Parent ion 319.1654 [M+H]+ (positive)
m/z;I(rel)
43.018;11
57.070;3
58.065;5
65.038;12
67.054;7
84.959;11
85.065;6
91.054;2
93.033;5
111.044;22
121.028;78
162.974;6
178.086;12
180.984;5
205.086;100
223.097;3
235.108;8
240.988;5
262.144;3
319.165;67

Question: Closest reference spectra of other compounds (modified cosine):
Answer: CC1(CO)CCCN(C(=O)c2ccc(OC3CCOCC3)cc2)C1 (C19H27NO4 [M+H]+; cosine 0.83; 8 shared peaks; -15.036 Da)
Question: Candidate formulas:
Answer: C17H22N2O4 (+0.5 ppm), C17H28ClFS (-1.0 ppm), C15H24F2N2OS (+1.2 ppm), C12H23ClN6O2 (+3.2 ppm), C15H27O5P (-4.7 ppm); 18 CHNOPSFCl formulas within 5 ppm
Question: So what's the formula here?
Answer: C17H22N2O4
Question: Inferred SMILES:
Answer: C1CCC(COc2cccc(C(=O)N3CCN(C)C(=O)C3)c2)O1
Question: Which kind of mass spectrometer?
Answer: Orbitrap ID-X
Question: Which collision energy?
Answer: stepped or merged NCE 15/20/60
